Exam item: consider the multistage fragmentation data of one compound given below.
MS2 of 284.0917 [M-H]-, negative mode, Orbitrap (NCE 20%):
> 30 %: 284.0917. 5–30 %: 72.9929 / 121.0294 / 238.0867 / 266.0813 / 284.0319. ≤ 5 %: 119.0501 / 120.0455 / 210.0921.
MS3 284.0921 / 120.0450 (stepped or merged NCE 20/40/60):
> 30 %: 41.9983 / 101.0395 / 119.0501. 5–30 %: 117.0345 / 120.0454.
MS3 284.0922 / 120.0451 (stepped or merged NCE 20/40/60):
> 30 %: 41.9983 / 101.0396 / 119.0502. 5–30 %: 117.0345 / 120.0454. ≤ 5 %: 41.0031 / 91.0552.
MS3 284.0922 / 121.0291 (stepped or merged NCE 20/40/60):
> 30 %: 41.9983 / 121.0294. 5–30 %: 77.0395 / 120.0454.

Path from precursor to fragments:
C16H14NO4-, minus C9H8O3 gives C7H6NO-
C16H14NO4-, minus C9H8O3 gives C7H6NO-
- Anyone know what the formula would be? C16H15NO4
- Give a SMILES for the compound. O=C(NC(c1ccccc1)C(O)C(=O)O)c1ccccc1
